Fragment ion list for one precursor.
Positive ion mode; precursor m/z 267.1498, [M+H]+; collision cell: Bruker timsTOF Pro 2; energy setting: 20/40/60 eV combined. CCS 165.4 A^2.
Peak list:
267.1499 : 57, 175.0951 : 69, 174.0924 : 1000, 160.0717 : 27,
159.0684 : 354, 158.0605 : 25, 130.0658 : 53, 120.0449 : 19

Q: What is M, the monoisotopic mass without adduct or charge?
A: 266.1419
Q: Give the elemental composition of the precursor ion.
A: C17H19N2O+
Q: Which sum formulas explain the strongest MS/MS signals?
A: 174.0924 C11H12NO+; 159.0684 C10H9NO+; 130.0658 C9H8N+
Q: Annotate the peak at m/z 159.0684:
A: C10H9NO+
Q: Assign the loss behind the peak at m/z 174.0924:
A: C6H7N
Q: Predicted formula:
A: C17H18N2O
Q: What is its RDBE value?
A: 10
Q: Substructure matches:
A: nitrile; benzene ring; pyridine
Q: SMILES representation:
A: CCc1cc(OCC2(CC#N)CC2)c2ccccc2n1
